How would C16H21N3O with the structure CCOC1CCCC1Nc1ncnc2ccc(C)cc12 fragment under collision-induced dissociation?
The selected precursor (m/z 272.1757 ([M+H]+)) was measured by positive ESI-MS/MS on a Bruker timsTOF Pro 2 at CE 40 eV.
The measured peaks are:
67.054|11; 85.064|6; 143.061|40; 145.076|6; 157.077|5; 158.083|12; 160.087|100; 171.092|9; 172.096|17; 182.096|5; 184.089|7; 198.102|6; 199.123|13; 209.107|8; 224.117|4; 226.134|55.
